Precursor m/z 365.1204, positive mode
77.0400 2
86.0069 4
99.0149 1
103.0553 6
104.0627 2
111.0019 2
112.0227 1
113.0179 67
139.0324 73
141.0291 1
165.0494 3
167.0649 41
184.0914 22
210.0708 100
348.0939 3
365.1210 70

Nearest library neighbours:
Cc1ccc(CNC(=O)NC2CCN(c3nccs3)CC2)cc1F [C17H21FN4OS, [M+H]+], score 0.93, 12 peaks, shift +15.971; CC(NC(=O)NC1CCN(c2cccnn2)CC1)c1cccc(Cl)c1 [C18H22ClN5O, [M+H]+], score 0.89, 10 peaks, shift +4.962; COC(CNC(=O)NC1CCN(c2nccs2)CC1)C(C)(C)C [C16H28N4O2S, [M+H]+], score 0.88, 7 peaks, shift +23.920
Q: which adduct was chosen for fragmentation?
[M+H]+
Formulas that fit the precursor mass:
C17H21ClN4OS (+1.8 ppm), C12H21N4O7P (-4.6 ppm), C14H18F6O4 (+6.0 ppm), C25H16O3 (+8.7 ppm); 121 CHNOPSFCl formulas within 10 ppm
Neutral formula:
C17H21ClN4OS
Precursor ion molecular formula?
C17H22ClN4OS+
MS2 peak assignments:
139.0324 C6H7N2S+; 103.0553 C8H7+; 86.0069 C3H4NS+
Resolved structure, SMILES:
C(=O)(NCc1ccc(Cl)c(C)c1)NC1CCN(c2nccs2)CC1
What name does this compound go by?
3-[(4-chloro-3-methylphenyl)methyl]-1-[1-(1,3-thiazol-2-yl)piperidin-4-yl]urea
Instrument:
Bruker timsTOF Pro 2
Collision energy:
20/40/60 eV combined
CCS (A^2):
180.0
